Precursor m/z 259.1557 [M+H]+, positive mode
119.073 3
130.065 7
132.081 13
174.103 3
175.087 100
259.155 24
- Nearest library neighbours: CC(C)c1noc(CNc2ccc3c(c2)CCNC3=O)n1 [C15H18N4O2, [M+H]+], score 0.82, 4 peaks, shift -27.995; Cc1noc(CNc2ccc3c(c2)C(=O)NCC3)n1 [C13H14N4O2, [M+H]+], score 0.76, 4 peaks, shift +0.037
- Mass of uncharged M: 258.1481
- Empirical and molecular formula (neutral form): C14H18N4O
- Which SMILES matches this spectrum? CC(C)c1noc(N2CCCC2c2cccnc2)n1
- Instrument: Bruker timsTOF Pro 2
- CE: 20 eV
- CCS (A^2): 165.9
